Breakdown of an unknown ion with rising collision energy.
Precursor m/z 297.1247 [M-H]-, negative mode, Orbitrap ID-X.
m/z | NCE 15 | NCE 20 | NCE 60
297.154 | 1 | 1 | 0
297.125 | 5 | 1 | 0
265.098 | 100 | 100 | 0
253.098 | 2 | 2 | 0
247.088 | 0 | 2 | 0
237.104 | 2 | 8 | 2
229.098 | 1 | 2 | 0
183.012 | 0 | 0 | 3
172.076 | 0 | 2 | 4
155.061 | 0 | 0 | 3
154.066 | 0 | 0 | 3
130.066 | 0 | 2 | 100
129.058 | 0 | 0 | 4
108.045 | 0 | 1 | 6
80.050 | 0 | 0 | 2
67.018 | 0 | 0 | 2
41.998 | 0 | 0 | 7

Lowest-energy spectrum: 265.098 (C16H13N2O2-) on top. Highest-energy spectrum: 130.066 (C9H8N-) on top.
Which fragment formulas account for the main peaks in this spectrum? 265.098 C16H13N2O2-, 130.066 C9H8N-
Assigned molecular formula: C17H18N2O3
Annotation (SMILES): c1ccc(C)c2[nH]c(C(=O)NC(COC)c3ccco3)cc12
